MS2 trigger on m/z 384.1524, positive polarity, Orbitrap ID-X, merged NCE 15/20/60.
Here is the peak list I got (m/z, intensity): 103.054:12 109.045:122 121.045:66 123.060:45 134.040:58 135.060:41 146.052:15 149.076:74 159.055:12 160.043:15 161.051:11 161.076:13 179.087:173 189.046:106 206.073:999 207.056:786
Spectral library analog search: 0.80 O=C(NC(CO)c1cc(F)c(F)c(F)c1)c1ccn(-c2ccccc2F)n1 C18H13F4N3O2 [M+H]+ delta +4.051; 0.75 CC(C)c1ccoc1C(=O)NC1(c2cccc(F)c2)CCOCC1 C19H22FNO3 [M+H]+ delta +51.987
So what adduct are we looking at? [M+H]+
What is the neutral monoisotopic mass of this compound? 383.1445
Predicted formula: C21H19F2N3O2
What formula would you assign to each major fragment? 206.073 C10H9FN3O+, 189.046 C10H6FN2O+, 179.087 C11H12FO+, 149.076 C10H10F+, 134.040 C8H5FN+, 123.060 C8H8F+, 121.045 C8H6F+, 109.045 C7H6F+
SMILES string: O=C(NC1(c2ccc(F)cc2)CCOCC1)c1ccn(-c2ccccc2F)n1
